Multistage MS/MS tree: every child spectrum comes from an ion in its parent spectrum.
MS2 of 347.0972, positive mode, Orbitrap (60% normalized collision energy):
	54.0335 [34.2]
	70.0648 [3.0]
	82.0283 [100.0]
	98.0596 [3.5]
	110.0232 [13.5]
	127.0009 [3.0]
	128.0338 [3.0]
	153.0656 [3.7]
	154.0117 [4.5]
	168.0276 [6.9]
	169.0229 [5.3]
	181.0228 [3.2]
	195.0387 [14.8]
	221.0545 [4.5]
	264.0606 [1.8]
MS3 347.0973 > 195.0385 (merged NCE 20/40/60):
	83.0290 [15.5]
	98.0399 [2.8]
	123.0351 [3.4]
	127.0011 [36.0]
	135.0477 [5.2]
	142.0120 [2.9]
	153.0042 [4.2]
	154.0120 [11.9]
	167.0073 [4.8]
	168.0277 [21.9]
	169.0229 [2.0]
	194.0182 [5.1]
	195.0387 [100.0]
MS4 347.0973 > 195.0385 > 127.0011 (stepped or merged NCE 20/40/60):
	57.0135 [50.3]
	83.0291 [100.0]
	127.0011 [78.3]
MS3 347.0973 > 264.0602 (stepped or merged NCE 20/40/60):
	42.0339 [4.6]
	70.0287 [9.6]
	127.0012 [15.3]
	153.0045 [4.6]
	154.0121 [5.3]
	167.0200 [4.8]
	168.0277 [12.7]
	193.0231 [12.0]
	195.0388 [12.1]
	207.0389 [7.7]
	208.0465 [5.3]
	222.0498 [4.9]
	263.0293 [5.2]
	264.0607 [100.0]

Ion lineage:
C16H16FN4O2S+ -(C7H8N2O2)-> C9H8FN2S+
C16H16FN4O2S+ -(C4H5NO)-> C12H11FN3OS+
adduct	[M+H]+
formula	C16H15FN4O2S
smiles	Cc1cc(C(=O)N2CCN(c3nc4ccc(F)cc4s3)CC2)no1
